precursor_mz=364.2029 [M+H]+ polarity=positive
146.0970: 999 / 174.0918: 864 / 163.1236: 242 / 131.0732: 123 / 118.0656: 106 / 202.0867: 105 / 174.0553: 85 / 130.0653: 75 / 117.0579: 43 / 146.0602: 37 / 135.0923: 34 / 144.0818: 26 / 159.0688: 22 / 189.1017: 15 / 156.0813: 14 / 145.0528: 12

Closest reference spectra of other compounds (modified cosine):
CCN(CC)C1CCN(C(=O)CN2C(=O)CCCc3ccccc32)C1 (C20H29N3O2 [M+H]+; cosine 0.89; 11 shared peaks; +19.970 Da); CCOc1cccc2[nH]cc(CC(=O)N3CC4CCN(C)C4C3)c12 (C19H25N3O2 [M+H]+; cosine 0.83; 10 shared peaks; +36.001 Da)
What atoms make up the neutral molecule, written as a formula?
C22H25N3O2
What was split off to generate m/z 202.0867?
C10H14N2
Assigned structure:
c1ccnc(C2(CNC(=O)Cc3c[nH]c4cccc(OCC)c34)CCC2)c1
Instrument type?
Bruker timsTOF Pro 2
Energy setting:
40 eV
Collision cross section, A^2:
182.9
